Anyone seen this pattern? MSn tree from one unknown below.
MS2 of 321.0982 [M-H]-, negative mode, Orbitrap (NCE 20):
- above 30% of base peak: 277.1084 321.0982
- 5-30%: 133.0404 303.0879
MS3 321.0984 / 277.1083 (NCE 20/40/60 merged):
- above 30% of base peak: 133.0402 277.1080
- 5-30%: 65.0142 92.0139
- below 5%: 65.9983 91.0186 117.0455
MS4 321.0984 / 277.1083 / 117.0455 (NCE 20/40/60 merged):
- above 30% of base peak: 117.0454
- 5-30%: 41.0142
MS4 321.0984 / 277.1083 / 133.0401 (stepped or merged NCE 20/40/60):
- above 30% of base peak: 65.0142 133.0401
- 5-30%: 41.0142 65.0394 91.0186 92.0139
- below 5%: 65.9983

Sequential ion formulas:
C17H13N4O3-, minus CO2 gives C16H13N4O-
- Which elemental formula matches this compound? C17H14N4O3
- Proper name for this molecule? 4-anilinopyrimidine 8c
- Structure, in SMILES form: O=C(O)c1ccccc1Nc1ccnc(Nc2cccc(O)c2)n1
